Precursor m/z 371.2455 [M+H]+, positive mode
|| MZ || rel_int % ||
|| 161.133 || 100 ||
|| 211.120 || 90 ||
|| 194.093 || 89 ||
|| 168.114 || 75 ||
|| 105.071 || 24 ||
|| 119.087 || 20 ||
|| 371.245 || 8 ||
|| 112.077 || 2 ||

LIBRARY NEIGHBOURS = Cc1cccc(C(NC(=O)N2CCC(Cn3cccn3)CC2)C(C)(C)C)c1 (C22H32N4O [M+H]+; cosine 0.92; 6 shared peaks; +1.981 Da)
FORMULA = C21H30N4O2
RDBE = 9
SMILES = Cc1cccc(C(NC(=O)N2CCC(c3nc(C)no3)CC2)C(C)(C)C)c1
INSTRUMENT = Bruker timsTOF Pro 2
COLLISION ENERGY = 20 eV
CCS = 196.2
